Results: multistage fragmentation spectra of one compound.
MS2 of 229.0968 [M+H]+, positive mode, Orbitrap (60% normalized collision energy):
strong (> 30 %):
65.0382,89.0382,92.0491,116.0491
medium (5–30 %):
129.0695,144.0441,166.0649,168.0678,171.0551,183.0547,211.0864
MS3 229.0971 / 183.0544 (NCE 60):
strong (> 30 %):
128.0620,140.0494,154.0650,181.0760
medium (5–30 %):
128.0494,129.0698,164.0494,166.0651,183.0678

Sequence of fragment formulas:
C13H13N2O2+, minus C2H6O gives C11H7N2O+
{"formula": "C13H12N2O2", "smiles": "n1(-c2ccccc2C(=O)O)ccc(C2CC2)n1"}
